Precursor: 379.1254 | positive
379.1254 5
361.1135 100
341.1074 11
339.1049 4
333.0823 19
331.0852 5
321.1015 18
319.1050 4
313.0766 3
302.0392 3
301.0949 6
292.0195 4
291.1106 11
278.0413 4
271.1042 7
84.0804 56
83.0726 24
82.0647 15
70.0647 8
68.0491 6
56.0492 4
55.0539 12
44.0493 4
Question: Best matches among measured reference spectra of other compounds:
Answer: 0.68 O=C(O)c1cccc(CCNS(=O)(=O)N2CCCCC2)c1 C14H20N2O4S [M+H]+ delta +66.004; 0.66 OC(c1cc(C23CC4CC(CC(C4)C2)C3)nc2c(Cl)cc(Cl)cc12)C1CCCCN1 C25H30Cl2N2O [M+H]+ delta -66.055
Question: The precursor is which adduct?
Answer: [M+H]+
Question: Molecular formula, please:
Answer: C17H16F6N2O
Question: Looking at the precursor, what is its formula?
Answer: C17H17F6N2O+
Question: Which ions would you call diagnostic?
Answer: 84.0804 = tetrahydropyridinium (piperidine type)
Question: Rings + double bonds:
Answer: 8
Question: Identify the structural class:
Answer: Organoheterocyclic compounds > Quinolines and derivatives > 4-quinolinemethanols
Question: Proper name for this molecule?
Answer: mefloquine
Question: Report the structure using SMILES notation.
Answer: OC(c1cc(C(F)(F)F)nc2c(C(F)(F)F)cccc12)C1CCCCN1
Question: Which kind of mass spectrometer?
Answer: Orbitrap ID-X
Question: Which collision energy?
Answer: 45% (normalized)
